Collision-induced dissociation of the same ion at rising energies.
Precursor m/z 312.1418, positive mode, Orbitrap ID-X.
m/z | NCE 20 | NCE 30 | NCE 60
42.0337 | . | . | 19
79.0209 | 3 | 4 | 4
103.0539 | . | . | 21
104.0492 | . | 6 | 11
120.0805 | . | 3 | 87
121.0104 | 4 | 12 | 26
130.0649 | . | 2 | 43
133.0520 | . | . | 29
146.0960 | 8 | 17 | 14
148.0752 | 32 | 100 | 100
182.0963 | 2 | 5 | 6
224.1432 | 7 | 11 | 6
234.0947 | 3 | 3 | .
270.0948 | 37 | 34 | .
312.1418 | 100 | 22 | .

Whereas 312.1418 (C19H22NOS+) is the most intense fragment under gentle conditions, 148.0752 (C9H10NO+) prevails under harsh ones.
{"adduct": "[M+H]+", "formula": "C19H21NOS", "smiles": "CC1SC(c2ccccc2)N(c2ccc(C(C)C)cc2)C1=O", "name": "3-(4-isopropylphenyl)-5-methyl-2-phenyl-1,3-thiazolidin-4-one"}
